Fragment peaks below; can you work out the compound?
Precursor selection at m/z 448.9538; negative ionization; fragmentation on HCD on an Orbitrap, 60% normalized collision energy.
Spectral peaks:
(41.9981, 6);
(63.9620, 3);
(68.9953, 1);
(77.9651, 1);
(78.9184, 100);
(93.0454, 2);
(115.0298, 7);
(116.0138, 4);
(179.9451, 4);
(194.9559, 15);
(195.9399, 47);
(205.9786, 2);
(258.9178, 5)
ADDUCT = [M-H]-
FORMULA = C14H10BrF3N4O3S
SMILES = N#Cc1cc(Br)cc(S(=O)(=O)NC(=O)Cc2ccn(CC(F)(F)F)n2)c1
